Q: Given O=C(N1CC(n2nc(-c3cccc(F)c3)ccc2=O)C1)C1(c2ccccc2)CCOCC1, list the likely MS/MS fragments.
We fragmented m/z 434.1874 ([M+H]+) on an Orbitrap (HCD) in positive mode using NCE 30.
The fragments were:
strong (>30%): 247.0879
medium (5-30%): 161.0961 229.0775 234.1153 235.1186 434.1873
weak (<5%): 143.0855 244.1336 246.1038
